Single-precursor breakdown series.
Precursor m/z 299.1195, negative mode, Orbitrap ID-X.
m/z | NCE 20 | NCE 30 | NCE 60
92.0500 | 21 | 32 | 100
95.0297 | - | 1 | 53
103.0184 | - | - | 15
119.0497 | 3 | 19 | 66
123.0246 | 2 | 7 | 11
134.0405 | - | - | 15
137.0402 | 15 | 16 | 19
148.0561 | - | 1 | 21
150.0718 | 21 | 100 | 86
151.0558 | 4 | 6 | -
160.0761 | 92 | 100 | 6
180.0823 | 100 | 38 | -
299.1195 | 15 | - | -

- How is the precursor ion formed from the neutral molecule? [M-H]-
- MS2 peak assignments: 160.0761 C10H10NO-; 150.0718 C9H9FN-; 148.0561 C9H7FN-; 134.0405 C8H5FN-; 119.0497 C8H7O-; 103.0184 C7H3O-; 95.0297 C6H4F-; 92.0500 C6H6N-
- Give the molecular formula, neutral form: C17H17FN2O2
- SMILES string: O=C(Nc1ccccc1)N1CCOC(c2ccc(F)cc2)C1
